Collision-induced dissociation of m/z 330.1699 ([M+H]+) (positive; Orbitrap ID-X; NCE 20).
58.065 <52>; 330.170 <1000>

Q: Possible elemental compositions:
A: C19H23NO4 (-0.3 ppm), C17H25F2NOS (+0.4 ppm), C13H24N5O3P (+2.9 ppm), C13H29Cl2N3O2 (-3.2 ppm); 19 CHNOPSFCl formulas within 5 ppm
Q: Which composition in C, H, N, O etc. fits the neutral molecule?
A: C19H23NO4
Q: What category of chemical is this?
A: Morphinans
Q: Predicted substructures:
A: ketone; phenol; methoxy; tertiary amine; benzene ring; piperidine
Q: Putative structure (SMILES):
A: c1(O)c(OC)ccc2c1C13CCN(C)C(C2)C1C=C(OC)C(=O)C3
Q: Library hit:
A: Sinomenine
Q: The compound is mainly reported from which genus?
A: Sinomenium
